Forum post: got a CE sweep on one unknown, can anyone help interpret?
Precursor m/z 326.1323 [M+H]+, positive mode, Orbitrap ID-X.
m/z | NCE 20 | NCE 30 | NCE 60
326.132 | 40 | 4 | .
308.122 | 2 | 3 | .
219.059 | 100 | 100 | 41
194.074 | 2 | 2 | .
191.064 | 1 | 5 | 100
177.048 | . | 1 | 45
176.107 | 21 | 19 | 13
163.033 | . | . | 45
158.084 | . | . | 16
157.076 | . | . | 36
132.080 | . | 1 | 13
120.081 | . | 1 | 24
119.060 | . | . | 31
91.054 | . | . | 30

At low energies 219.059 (C11H11N2OS+) dominates the spectrum; 191.064 (C10H11N2S+) does so at high energies.
Fragments	219.059 C11H11N2OS+, 191.064 C10H11N2S+, 177.048 C9H9N2S+, 163.033 C8H7N2S+, 132.080 C9H10N+, 120.081 C8H10N+, 119.060 C7H7N2+, 91.054 C7H7+
Formula	C18H19N3OS
Smiles	c1cc(C)ccc1NC(=O)CSc1nc2ccccc2n1CC
